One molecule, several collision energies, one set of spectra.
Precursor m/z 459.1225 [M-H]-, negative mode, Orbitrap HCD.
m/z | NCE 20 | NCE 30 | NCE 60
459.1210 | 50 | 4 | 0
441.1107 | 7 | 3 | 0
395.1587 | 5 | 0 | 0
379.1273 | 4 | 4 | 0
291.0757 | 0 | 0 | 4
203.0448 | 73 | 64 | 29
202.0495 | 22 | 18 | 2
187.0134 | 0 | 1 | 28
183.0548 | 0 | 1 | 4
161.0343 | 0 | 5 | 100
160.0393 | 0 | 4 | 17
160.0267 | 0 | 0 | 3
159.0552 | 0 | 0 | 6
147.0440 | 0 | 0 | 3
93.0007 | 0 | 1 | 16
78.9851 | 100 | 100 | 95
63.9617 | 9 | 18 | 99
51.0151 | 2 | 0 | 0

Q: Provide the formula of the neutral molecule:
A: C22H24N2O7S
Q: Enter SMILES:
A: CCOc1cc(C(CS(C)(=O)=O)N2C(=O)c3cccc(NC(C)=O)c3C2=O)ccc1OC
Q: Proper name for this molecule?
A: Apremilast
